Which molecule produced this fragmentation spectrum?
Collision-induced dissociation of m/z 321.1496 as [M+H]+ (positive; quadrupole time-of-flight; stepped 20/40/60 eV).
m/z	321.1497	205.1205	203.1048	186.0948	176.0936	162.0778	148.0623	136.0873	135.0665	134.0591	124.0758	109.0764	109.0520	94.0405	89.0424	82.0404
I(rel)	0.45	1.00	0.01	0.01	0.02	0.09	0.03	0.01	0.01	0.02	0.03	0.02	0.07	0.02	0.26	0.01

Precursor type [M+H]+; M(neutral) = 321.1496 - 1.0073 = 320.1423 Da.
Considering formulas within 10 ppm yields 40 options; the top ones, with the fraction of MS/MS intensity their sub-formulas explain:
C14H20N6OS +1.2 ppm, 100%
C11H21FN6O2S -2.3 ppm, 91%
C12H25N4O2PS -3.9 ppm, 100%
C13H25ClN4OS -4.5 ppm, 98%
Rather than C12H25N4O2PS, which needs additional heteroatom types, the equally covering C14H20N6OS is selected (+1.2 ppm, RDBE 8).
Breaking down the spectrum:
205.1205 C9H13N6+, loss of C5H8OS
162.0778 C7H8N5+, loss of C7H13NOS
148.0623 C6H6N5+, loss of C8H15NOS
89.0424 C4H9S+, loss of C10H12N6O
Identified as CCC(SC)C(=O)N1CCN(c2cncc3ncnn23)CC1 (molecular formula C14H20N6OS).
